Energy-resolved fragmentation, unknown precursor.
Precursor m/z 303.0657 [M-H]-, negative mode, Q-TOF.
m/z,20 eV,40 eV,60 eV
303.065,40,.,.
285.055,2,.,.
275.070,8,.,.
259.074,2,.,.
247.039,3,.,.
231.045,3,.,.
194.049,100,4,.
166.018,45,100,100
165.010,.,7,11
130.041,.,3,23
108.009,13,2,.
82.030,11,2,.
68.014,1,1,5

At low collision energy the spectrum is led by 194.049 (C9H9ClN3-); at high energy, 166.018 (C7H5ClN3-) takes over.
What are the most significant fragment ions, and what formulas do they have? 194.049 C9H9ClN3-, 166.018 C7H5ClN3-, 130.041 C7H4N3-, 108.009 C5H2NO2-, 82.030 C4H4NO-. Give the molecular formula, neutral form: C14H13ClN4O2. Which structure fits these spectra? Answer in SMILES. CCn1c(NC(=O)Cc2ccon2)nc2cc(Cl)ccc21. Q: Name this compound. N-(5-chloro-1-ethyl-1H-1,3-benzodiazol-2-yl)-2-(1,2-oxazol-3-yl)acetamide.
